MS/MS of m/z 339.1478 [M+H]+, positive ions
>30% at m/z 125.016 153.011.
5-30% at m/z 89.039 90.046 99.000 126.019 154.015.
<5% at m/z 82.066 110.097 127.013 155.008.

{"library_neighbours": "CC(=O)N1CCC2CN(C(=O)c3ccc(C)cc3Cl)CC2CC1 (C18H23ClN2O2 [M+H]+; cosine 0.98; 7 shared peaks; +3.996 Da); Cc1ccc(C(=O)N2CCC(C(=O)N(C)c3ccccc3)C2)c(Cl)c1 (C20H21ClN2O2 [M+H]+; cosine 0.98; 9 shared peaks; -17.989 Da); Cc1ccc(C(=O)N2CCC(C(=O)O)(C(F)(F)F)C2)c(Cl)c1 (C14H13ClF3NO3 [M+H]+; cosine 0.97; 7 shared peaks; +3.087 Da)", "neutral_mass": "338.1397", "formula": "C17H23ClN2O3", "fragments": "153.011 C8H6ClO+, 125.016 C7H6Cl+, 89.039 C7H5+", "groups": "ester; amide; methoxy; tertiary amine; benzene ring; piperidine; aryl chloride", "smiles": "N1(CC(=O)OC)CCCC(CNC(=O)c2ccc(C)cc2Cl)C1", "name": "methyl 2-(3-{[(2-chloro-4-methylphenyl)formamido]methyl}piperidin-1-yl)acetate", "instrument": "Bruker timsTOF Pro 2", "collision_energy": "60 eV", "ccs": "183.9"}
